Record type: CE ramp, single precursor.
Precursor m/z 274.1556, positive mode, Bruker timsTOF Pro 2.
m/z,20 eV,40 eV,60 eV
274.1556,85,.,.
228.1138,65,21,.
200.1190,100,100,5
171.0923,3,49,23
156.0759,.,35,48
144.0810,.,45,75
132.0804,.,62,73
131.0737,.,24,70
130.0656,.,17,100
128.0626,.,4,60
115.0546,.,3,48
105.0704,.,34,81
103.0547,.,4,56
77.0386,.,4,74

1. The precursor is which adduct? [M+H]+
2. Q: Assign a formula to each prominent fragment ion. 228.1138 C13H14N3O+, 200.1190 C12H14N3+, 171.0923 C11H11N2+, 156.0759 C6H10N3O2+, 105.0704 C8H9+, 103.0547 C8H7+, 77.0386 C6H5+
3. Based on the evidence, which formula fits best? C15H19N3O2
4. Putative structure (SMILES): CCOCC(=O)Nc1cc(-c2cccc(C)c2C)n[nH]1
